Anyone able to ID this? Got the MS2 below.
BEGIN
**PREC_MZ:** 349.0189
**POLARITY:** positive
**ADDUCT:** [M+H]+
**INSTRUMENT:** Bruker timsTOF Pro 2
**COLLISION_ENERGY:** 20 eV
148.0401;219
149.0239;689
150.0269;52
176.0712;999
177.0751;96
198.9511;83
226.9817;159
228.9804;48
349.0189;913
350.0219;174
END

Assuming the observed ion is [M+H]+, M is 349.0189 - 1.0073 = 348.0116 Da.
Elemental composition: C15H13BrN2O3, +1.9 ppm, RDBE 10.
Working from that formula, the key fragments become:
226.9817 C8H8BrN2O+, loss of C7H6O2
198.9511 C6H4BrN2O+, loss of C9H10O2
176.0712 C10H10NO2+, loss of C5H4BrNO
149.0239 C8H5O3+, loss of C7H9BrN2
148.0401 C8H6NO2+, loss of C7H8BrNO
Annotation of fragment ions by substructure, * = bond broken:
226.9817 *C(=O)N(CC)c1ccc(Br)cn1
198.9511 *C(=O)N(*)c1ccc(Br)cn1
149.0239 *C(=O)c1cccc2c1OCO2
Result: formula C15H13BrN2O3, SMILES CCN(C(=O)c1cccc2c1OCO2)c1ccc(Br)cn1
